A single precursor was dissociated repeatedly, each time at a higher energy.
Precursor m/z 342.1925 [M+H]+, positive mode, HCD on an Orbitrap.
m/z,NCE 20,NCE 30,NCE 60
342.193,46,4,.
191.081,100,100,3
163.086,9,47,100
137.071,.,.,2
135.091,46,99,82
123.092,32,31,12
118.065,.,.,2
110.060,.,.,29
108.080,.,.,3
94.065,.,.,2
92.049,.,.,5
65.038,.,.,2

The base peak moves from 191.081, C10H11N2O2+, at the lowest energy to 163.086, C9H11N2O+, at the highest.
Question: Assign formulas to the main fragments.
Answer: 191.081 C10H11N2O2+, 163.086 C9H11N2O+, 135.091 C8H11N2+, 123.092 C7H11N2+
Question: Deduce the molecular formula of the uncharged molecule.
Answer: C18H23N5O2
Question: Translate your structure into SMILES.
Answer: CC(C(=O)NCc1cccnc1N(C)C)n1nc2c(cc1=O)CCC2
